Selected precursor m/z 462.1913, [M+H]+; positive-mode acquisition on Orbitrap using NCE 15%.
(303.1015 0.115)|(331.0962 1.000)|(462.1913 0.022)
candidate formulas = C27H27NO6 (+0.4 ppm), C20H27N7O4S (-1.1 ppm), C23H26F3N5S (-4.5 ppm); 96 CHNOPSFCl formulas within 5 ppm
formula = C27H27NO6
precursor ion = C27H28NO6+
fragments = 331.0962 C21H15O4+, 303.1015 C20H15O3+
rdbe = 15
groups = carboxylic acid, amide, benzene ring, furan
smiles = O=C(Cc1c(C)c2cc3c(-c4ccccc4)c(C)oc3cc2oc1=O)NC(CC(C)C)C(=O)O
name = EiM07-29288
